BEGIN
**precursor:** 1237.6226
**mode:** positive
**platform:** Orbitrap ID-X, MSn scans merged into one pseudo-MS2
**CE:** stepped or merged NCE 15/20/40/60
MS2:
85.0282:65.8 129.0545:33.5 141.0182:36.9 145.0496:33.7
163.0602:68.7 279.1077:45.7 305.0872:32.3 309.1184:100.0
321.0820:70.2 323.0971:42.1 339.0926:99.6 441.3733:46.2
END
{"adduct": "[M+H]+", "formula": "C59H96O27", "fragments": "441.3733 C30H49O2+; 321.0820 C12H17O10+; 309.1184 C12H21O9+; 163.0602 C6H11O5+; 85.0282 C4H5O2+", "groups": "carboxylic acid; alcohol; glycoside", "smiles": "CC1OC(OC2C(OC3C(O)C(C(=O)O)OC(OC4CCC5(C)C(CCC6(C)C5CCC57OCC8(CCC(C)(C)CC85)C(O)CC67C)C4(C)C)C3OC3OC(CO)C(OC4OCC(O)C(O)C4O)C(O)C3O)OC(CO)C(O)C2O)C(O)C(O)C1O", "name": "Primulic acid 2", "reported_from": "Primula veris"}
